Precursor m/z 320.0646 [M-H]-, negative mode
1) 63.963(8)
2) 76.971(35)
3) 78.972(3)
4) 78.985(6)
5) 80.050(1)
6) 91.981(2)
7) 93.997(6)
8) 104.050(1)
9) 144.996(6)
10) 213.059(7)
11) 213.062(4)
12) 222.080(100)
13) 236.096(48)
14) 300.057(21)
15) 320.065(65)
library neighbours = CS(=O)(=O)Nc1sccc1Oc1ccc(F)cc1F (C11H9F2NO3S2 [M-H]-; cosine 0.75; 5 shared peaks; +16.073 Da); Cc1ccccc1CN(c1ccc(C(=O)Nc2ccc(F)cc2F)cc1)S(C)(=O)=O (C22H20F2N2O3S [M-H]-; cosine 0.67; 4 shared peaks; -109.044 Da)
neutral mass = 321.0714
formula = C12H17ClFN3O2S
precursor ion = C12H16ClFN3O2S-
fragments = 300.057 C12H15ClN3O2S-; 222.080 C11H13ClN3-; 213.059 C10H11ClFN2-; 144.996 C5H3ClFN2-; 93.997 CH4NO2S-; 78.985 CH3O2S-; 76.971 CHO2S-; 63.963 O2S-
smiles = CS(=O)(=O)NCC1CCCN(c2ncc(Cl)cc2F)C1
name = N-{[1-(5-chloro-3-fluoropyridin-2-yl)piperidin-3-yl]methyl}methanesulfonamide
instrument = Bruker timsTOF Pro 2
collision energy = 20/40/60 eV combined
ccs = 176.5
